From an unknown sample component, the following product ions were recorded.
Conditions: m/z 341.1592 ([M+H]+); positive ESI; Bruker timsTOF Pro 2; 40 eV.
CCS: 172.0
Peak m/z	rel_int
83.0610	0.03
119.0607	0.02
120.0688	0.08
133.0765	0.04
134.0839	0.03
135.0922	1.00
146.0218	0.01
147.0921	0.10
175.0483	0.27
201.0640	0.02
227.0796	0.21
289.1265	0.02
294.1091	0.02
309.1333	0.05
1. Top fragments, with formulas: 309.1333 C15H16F3N4+, 227.0796 C11H10F3N2+, 175.0483 C7H6F3N2+, 147.0921 C9H11N2+, 135.0922 C8H11N2+, 133.0765 C8H9N2+, 83.0610 C4H7N2+
2. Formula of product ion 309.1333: C15H16F3N4+
3. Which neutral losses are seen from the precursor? CH4O (methanol) to 309.1333
4. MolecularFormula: C16H19F3N4O
5. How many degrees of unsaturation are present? 8
6. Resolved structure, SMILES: COC1(c2nccn2C)CCN(c2ccc(C(F)(F)F)cn2)CC1
